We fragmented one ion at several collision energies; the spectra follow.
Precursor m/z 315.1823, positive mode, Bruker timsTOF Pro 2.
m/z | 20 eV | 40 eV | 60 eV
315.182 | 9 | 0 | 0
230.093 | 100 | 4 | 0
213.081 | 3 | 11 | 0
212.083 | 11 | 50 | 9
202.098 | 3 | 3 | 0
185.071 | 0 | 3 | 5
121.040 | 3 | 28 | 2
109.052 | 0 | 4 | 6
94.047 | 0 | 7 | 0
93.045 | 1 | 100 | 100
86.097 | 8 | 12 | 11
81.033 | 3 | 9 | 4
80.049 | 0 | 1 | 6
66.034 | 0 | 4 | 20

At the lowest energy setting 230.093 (C12H12N3O2+) is the base peak; at the highest, 93.045 (C5H5N2+) is.
{"adduct": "[M+H]+", "formula": "C17H22N4O2", "smiles": "Cc1cnc(C(=O)NCC(c2ccco2)N2CCCCC2)cn1", "name": "N-[2-(furan-2-yl)-2-(piperidin-1-yl)ethyl]-5-methylpyrazine-2-carboxamide"}
